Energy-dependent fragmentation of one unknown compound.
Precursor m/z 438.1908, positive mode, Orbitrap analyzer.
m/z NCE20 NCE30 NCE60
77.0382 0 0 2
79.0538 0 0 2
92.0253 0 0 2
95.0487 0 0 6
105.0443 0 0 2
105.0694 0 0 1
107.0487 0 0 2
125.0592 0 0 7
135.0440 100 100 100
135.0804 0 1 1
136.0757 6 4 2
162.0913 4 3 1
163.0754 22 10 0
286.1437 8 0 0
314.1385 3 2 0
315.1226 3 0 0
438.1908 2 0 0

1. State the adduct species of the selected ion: [M+H]+
2. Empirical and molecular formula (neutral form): C25H27NO6
3. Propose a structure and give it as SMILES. COc1ccc(OCC(O)CN(C(=O)c2ccc(OC)cc2)c2ccc(OC)cc2)cc1
